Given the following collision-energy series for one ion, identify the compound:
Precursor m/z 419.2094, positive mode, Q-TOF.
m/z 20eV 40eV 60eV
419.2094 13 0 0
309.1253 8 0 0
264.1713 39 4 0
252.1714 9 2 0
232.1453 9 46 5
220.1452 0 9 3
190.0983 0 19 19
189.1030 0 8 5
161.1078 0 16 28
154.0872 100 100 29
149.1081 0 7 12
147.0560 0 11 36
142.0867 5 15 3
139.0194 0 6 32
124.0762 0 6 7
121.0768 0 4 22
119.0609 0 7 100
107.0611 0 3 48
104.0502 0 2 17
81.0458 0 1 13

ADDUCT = [M+H]+
FRAGMENTS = 161.1078 C10H13N2+; 142.0867 C7H12NO2+; 139.0194 C7H4FO2+; 119.0609 C7H7N2+
FORMULA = C21H27FN4O4
SMILES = C(CN1C(=O)CC(CNC(=O)c2c(O)cccc2F)C1c1cnn(C(C)C)c1)OC
